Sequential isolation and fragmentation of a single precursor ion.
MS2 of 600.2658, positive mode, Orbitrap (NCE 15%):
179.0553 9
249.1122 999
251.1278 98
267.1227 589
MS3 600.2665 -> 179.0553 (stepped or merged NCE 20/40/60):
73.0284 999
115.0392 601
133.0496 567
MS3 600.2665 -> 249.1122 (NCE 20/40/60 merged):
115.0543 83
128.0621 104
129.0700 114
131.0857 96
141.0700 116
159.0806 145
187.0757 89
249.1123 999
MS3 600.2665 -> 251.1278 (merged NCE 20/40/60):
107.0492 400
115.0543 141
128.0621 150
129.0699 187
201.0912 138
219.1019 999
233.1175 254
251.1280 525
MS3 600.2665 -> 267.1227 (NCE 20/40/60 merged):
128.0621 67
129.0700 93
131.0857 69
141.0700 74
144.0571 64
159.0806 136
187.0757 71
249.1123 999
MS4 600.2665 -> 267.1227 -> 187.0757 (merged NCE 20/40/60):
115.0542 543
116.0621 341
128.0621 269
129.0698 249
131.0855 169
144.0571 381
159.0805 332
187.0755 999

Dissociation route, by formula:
C28H42NO13+ -(C22H31NO7)-> C6H11O6+
C28H42NO13+ -(C14H25NO9)-> C14H17O4+
C28H42NO13+ -(C14H23NO9)-> C14H19O4+
C28H42NO13+ -(C14H23NO8)-> C14H19O5+ -(C2H8O3)-> C12H11O2+
PRECURSOR_TYPE:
[M+NH4]+
Give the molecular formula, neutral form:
C28H38O13
To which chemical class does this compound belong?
Lignans, neolignans and related compounds / Lignan glycosides
Best-matching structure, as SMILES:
COc1cc(C2c3c(cc(OC)c(O)c3OC)CC(COC3OC(CO)C(O)C(O)C3O)C2CO)cc(OC)c1O
